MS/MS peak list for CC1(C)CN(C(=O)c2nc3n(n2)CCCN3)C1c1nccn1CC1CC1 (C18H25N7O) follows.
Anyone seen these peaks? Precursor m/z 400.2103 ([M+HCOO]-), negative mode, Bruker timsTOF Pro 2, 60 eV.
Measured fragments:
tall (30-100%)	270.1113
medium (5-30%)	95.0360 121.0727 121.0761 148.0881 150.0432 174.0688 326.1740 327.1658
short (0-5%)	146.0723 164.0724 175.0593
